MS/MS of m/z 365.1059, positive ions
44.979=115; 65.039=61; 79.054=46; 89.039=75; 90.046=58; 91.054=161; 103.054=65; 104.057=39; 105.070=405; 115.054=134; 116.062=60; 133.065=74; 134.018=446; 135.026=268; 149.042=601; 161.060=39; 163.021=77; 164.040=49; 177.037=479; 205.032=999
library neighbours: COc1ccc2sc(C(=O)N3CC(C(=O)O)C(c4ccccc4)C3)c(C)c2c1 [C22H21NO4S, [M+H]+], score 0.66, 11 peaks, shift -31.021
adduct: [M+H]+
candidate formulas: C14H16F4N4OS (+1.5 ppm), C19H16N4O2S (-2.1 ppm), C13H15F3N4O5 (-2.3 ppm), C17H10F2N8 (-2.8 ppm), C11H18ClFN8OS (-2.9 ppm); 65 CHNOPSFCl formulas within 5 ppm
formula: C19H16N4O2S
smiles: Cc1ccc(-n2nnnc2SCc2cc(=O)oc3cc(C)ccc23)cc1
instrument: Orbitrap ID-X, MSn scans merged into one pseudo-MS2
collision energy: NCE 15/20/40/60 merged
